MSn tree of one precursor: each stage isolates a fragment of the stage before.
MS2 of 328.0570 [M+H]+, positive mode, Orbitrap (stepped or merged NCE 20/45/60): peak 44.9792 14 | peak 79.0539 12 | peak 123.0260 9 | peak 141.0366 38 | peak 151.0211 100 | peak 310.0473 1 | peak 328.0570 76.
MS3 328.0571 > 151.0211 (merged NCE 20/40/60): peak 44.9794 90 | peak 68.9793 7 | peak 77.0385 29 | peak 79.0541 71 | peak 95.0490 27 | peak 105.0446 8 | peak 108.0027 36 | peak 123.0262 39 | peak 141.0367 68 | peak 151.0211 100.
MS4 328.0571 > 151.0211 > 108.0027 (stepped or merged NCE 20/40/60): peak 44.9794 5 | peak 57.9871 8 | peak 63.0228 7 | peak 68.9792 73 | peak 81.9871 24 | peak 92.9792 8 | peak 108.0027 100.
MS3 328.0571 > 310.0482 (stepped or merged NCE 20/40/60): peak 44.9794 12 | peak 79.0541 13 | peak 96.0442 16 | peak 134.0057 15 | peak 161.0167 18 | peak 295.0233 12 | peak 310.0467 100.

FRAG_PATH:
C16H14N3OS2+ -(C8H7N3S)-> C8H7OS+ -(C2H3O)-> C6H4S+
C16H14N3OS2+ -(H2O)-> C16H12N3S2+
Q: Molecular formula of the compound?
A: C16H13N3OS2
Q: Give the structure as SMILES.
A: CSc1cccc(C(=O)Nc2nc(-c3ccccn3)cs2)c1
